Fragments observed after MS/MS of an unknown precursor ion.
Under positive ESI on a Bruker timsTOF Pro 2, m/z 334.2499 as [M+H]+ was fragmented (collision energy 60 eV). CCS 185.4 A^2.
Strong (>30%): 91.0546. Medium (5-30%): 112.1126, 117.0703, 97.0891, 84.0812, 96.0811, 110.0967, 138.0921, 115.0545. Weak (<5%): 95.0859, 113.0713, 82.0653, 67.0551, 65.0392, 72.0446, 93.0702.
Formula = C19H31N3O2
Smiles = CN(C)C(CNC(=O)N1CCCC1C(C)(C)O)Cc1ccccc1
